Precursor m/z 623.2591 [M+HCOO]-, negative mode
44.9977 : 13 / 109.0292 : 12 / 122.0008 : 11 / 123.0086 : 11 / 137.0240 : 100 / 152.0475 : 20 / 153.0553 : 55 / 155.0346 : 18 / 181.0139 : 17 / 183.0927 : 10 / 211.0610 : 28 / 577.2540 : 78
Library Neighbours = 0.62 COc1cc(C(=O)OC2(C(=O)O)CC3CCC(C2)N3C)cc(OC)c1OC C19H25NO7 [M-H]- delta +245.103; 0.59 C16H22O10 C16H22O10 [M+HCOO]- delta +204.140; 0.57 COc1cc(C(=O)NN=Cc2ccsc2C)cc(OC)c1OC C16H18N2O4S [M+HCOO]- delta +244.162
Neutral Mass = 578.2628
Formula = C32H38N2O8
Precursor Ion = C33H39N2O10-
Fragments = 577.2540 C32H37N2O8-; 211.0610 C10H11O5-; 155.0346 C7H7O4-; 153.0553 C8H9O3-; 152.0475 C8H8O3-
Class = Alkaloids and derivatives / Yohimbine alkaloids
Np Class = Alkaloids > Tryptophan alkaloids
Groups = ester; methoxy; tertiary amine; benzene ring; indole; piperidine
Name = Deserpidine
Smiles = c1c(C(=O)OC2CC3CN4CCc5c([nH]c6ccccc56)C4CC3C(C(=O)OC)C2OC)cc(OC)c(OC)c1OC
Main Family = Apocynaceae
Instrument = Orbitrap ID-X
Collision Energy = merged NCE 15/20/60
